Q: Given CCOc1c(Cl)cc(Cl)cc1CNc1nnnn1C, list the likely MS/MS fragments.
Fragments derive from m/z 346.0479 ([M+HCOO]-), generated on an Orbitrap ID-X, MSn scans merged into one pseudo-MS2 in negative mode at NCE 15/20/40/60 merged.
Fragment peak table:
{"peaks": [[300.042, 100, "C11H12Cl2N5O-"], [42.010, 97], [228.994, 58], [55.030, 37], [272.011, 26, "C9H8Cl2N5O-"], [98.047, 18, "C2H4N5-"], [160.956, 9, "C6H3Cl2O-"], [44.998, 7], [40.007, 3], [188.988, 2, "C8H7Cl2O-"], [174.972, 2, "C7H5Cl2O-"]]}
